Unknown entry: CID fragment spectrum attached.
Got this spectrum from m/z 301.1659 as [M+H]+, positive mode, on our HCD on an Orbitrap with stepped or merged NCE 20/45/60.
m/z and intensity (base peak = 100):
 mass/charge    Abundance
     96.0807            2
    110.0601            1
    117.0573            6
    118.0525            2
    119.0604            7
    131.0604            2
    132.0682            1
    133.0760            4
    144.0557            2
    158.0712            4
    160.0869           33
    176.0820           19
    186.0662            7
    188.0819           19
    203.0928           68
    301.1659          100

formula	C16H20N4O2
groups	amide, alcohol, pyridine, pyrazole
smiles	c1ncc(C(=O)NC2CCC(O)CC2)cc1-c1cnn(C)c1
